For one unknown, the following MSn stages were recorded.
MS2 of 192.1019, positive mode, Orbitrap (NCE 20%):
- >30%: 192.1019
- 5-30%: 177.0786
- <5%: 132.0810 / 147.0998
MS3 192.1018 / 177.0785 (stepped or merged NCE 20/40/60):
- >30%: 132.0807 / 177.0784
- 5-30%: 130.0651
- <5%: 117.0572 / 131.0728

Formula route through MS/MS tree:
C11H14NO2+, minus CH3 gives C10H11NO2+
- Adduct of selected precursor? [M+H]+
- Neutral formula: C11H13NO2
- Molecular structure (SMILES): CN1CCc2cc(CC(=O)O)ccc21
- Name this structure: 2-(1-methyl-2,3-dihydro-1H-indol-5-yl)acetic acid
